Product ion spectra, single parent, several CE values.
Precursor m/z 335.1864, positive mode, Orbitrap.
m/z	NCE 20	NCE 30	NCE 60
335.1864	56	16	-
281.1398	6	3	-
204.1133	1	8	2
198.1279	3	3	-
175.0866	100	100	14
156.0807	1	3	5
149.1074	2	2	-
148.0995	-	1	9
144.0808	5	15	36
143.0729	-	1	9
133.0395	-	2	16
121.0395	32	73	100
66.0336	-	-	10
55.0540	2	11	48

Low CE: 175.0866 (C10H11N2O+) most intense. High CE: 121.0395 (C6H5N2O+) most intense.
Q: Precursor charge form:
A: [M+H]+
Q: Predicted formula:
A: C20H22N4O
Q: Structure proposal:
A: O=C(NCCc1c[nH]c2ccccc12)c1ccc(NCC2CC2)nc1
